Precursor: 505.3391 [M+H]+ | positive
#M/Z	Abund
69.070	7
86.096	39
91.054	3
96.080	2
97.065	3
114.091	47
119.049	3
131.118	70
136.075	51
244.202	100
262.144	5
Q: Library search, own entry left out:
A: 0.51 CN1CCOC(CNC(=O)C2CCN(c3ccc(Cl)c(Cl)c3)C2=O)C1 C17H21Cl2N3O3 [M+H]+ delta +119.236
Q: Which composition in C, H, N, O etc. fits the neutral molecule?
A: C27H44N4O5
Q: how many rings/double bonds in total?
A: 8
Q: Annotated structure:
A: CCCCCC(=O)NC(Cc1ccc(O)cc1)C(=O)NC(C(=O)NCCCCCC(N)=O)C(C)CC
Q: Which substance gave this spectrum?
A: dihexa
Q: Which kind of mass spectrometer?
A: Orbitrap ID-X
Q: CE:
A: stepped or merged NCE 15/20/60
